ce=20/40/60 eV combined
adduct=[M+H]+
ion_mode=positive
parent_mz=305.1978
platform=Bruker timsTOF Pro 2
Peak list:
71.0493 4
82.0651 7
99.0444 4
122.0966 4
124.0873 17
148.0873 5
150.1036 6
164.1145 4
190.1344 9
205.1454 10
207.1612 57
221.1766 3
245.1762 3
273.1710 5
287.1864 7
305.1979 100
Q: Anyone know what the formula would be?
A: C16H24N4O2
Q: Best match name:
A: rac-1-[(1R,2R)-2-methoxycyclopropanecarbonyl]-4-{5H,6H,7H,8H-[1,2,4]triazolo[4,3-a]pyridin-3-yl}piperidine
Q: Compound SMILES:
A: COC1CC1C(=O)N1CCC(c2nnc3n2CCCC3)CC1
